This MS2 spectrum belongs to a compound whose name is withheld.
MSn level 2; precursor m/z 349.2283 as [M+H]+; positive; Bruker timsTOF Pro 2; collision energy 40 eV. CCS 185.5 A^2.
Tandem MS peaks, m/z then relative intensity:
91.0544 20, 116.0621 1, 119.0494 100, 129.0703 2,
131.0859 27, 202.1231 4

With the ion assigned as [M+H]+, the free molecule has mass 349.2283 - 1.0073 = 348.2210.
Neutral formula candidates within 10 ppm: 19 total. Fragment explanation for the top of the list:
C20H29FN2O2 -0.8 ppm, 100%
C23H28N2O +2.5 ppm, 100%
C16H25FN8 +6.9 ppm, 100%
The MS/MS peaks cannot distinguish C23H28N2O from C16H25FN8. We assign C23H28N2O (+2.5 ppm error, RDBE 11).
Top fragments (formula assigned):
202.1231 C13H16NO+, loss of C10H13N
131.0859 C10H11+, loss of C13H18N2O
119.0494 C8H7O+, loss of C15H22N2
91.0544 C7H7+, loss of C16H22N2O; benzyl/tropylium
Parts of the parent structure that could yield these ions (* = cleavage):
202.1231 *C1CCN(C(=O)c2ccc(C)cc2)CC1
131.0859 *C1CCc2ccccc2C1
119.0494 *C(=O)c1ccc(C)cc1
91.0544 *c1ccc(C)cc1
Here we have 1-(4-methylbenzoyl)-N-(1,2,3,4-tetrahydronaphthalen-2-yl)piperidin-4-amine, C23H28N2O, whose SMILES is Cc1ccc(C(=O)N2CCC(NC3CCc4ccccc4C3)CC2)cc1.
